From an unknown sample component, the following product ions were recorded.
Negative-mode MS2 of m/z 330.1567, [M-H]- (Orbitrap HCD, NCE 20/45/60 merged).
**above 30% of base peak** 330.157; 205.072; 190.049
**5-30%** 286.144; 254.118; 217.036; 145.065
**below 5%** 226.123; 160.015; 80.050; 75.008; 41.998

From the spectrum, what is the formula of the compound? C16H21N5O3. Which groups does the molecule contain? amide; secondary amine; pyridine; pyrrolidine; pyrimidine. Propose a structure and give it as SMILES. Cn1c(=O)c2cc(NC(=O)CCC3CCNC3)cnc2n(C)c1=O.
